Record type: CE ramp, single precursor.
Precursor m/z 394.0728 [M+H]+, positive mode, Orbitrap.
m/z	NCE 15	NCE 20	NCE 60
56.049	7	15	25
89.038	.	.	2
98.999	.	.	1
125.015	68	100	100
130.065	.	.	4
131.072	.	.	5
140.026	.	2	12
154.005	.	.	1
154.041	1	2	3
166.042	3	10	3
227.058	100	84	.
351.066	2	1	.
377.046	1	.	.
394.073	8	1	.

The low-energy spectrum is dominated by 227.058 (C10H12ClN2O2+), the high-energy spectrum by 125.015 (C7H6Cl+).
FRAGMENTS	227.058 C10H12ClN2O2+; 166.042 C9H9ClN+; 140.026 C7H7ClN+; 125.015 C7H6Cl+; 56.049 C3H6N+
FORMULA	C18H17Cl2N3O3
SMILES	O=C(NCc1ccc(Cl)cc1)NCC1CN(c2ccc(Cl)cc2)C(=O)O1
